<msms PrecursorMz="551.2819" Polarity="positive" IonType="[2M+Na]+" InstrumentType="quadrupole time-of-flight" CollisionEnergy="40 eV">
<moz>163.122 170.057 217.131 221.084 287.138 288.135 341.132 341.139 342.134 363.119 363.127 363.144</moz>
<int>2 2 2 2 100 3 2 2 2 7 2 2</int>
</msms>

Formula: C14H20N2O3
Smiles: CN(C(=O)CNC(=O)c1ccoc1)C1CCCCC1
